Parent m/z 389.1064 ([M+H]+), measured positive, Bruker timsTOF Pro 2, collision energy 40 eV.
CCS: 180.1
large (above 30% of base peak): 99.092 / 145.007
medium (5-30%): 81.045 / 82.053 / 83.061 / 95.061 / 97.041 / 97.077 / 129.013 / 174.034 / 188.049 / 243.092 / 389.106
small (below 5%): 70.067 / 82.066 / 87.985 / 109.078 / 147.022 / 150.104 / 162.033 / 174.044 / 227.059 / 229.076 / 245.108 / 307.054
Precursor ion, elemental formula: C13H21N6O4S2+
Looking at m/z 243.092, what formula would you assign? C9H15N4O2S+
Single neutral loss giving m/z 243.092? C4H6N2O2S
Which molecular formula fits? C13H20N6O4S2
Equivalents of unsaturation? 7
So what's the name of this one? 2-methyl-1,4-bis[(1-methyl-1H-imidazol-4-yl)sulfonyl]piperazine
What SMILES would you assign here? CC1CN(S(=O)(=O)c2cn(C)cn2)CCN1S(=O)(=O)c1cn(C)cn1
